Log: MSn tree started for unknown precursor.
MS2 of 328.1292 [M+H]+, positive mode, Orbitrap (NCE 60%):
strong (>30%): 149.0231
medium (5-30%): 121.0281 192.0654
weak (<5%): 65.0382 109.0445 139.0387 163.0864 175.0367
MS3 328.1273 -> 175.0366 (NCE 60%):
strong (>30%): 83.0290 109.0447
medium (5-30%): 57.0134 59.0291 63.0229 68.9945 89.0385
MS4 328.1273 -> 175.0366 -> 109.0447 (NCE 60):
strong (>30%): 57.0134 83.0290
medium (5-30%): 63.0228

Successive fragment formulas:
C17H18N3O4+ -(C9H13O2)-> C8H5N3O2+
Which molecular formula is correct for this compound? C17H17N3O4. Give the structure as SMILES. O=C(NCCn1nc(C2CC2)ccc1=O)c1ccc2c(c1)OCO2.
